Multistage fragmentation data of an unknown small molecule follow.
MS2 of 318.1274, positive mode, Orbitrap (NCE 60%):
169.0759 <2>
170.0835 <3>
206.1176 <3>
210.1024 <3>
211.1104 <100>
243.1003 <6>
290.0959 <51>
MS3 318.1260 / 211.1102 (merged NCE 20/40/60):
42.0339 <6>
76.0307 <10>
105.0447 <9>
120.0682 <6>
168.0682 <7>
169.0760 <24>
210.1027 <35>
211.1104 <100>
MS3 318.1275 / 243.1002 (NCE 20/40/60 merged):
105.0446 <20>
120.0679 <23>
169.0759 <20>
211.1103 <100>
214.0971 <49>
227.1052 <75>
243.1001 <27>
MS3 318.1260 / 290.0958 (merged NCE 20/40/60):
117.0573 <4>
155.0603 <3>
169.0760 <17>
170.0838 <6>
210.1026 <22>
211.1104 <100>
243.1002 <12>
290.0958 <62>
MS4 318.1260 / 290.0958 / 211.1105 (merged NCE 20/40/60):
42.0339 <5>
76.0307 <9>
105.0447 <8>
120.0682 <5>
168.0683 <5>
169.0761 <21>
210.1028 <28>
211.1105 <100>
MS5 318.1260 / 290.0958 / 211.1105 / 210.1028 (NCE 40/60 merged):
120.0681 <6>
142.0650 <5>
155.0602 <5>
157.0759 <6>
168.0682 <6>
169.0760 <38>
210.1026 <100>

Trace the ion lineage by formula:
C16H20N3O2S+, minus C3H7O2S gives C13H13N3+
C16H20N3O2S+, minus C2H4 gives C14H16N3O2S+, minus CH3O2S gives C13H13N3+, minus H gives C13H12N3+
{"adduct": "[M+H]+", "formula": "C16H19N3O2S", "smiles": "Cc1nc(Nc2ccc(S(C)(=O)=O)cc2)cc(C2CCC2)n1"}
